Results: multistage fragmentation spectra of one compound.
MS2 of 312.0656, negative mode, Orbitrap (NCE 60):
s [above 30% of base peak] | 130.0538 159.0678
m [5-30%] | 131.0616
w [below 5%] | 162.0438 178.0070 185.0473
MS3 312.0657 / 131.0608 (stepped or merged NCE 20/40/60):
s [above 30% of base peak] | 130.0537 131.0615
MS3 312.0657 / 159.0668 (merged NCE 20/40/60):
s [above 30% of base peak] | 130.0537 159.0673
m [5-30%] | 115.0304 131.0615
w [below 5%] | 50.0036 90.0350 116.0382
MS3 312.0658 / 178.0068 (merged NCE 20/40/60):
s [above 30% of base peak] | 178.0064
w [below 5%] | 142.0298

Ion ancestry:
C15H11ClN5O-, minus C7H4ClNO gives C8H7N4-
1. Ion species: [M-H]-
2. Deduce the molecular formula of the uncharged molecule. C15H12ClN5O
3. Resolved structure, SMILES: c1(-c2ccccn2)n[nH]c(CC(=O)Nc2ccc(Cl)cc2)n1
